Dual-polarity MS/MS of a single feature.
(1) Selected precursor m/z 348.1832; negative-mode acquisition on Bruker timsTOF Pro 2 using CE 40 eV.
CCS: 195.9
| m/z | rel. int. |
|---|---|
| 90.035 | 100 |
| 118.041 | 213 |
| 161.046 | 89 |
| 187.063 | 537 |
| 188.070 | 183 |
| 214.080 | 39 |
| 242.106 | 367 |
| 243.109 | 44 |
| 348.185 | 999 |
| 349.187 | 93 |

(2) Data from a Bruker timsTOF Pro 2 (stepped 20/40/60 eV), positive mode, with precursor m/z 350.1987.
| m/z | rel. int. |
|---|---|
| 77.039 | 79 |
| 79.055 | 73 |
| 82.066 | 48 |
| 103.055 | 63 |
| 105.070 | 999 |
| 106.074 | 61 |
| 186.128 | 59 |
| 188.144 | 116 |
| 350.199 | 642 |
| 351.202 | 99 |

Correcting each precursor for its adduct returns 349.1905 from 348.1832 as [M-H]-; 349.1914 from 350.1987 as [M+H]+.
Q: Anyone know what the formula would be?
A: C20H23N5O
Q: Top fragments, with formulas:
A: from the [M-H]- precursor, 242.106 C12H12N5O-; 187.063 C9H7N4O-; 161.046 C7H5N4O-; 118.041 C6H4N3-
Q: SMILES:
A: Cc1cccc(CN2CCC(NC(=O)c3cccc4nn[nH]c34)CC2)c1
